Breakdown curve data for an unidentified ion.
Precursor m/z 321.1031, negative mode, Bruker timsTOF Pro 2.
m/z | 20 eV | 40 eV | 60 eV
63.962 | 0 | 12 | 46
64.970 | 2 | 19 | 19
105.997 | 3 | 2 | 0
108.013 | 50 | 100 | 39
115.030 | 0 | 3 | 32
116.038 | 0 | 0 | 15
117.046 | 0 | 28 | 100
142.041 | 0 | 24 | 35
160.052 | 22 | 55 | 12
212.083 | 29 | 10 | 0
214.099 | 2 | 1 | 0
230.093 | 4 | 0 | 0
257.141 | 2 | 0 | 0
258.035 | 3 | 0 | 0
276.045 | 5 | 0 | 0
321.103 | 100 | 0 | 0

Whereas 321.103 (C14H17N4O3S-) is the most intense fragment under gentle conditions, 117.046 (C7H5N2-) prevails under harsh ones.
Adduct: [M-H]-
Fragments: 212.083 C12H10N3O-; 160.052 C8H6N3O-; 142.041 C8H4N3-; 117.046 C7H5N2-; 116.038 C7H4N2-; 115.030 C7H3N2-; 108.013 C2H6NO2S-; 64.970 HO2S-
Formula: C14H18N4O3S
Name: N-ethyl-1-(1H-indazole-7-carbonyl)pyrrolidine-3-sulfonamide
Smiles: CCNS(=O)(=O)C1CCN(C(=O)c2cccc3cn[nH]c23)C1
